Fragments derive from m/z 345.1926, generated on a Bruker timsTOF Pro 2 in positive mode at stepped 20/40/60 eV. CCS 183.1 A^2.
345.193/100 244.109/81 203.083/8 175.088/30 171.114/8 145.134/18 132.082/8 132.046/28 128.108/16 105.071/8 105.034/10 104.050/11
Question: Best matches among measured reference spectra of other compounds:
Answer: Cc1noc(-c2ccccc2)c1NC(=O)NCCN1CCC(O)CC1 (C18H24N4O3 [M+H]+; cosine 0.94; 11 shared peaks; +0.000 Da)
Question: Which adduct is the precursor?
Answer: [M+H]+
Question: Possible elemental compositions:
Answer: C18H24N4O3 (+1.4 ppm), C16H23F3N4O (+8.5 ppm), C18H29FO3S (+9.2 ppm); 44 CHNOPSFCl formulas within 10 ppm
Question: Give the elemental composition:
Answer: C18H24N4O3
Question: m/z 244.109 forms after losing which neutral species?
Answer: C5H11NO
Question: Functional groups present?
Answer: tertiary amine, urea, benzene ring, morpholine
Question: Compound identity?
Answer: 3-(3-methyl-5-phenyl-1,2-oxazol-4-yl)-1-[2-(2-methylmorpholin-4-yl)ethyl]urea
Question: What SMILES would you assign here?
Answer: Cc1noc(-c2ccccc2)c1NC(=O)NCCN1CCOC(C)C1
